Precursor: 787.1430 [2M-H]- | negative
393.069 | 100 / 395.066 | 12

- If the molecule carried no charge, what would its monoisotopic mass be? 394.0754
- What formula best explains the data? C18H19ClN2O4S
- Give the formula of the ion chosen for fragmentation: C36H37Cl2N4O8S2-
- Instrument: Bruker timsTOF Pro 2
- CE: 20 eV
- Collision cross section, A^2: 266.7
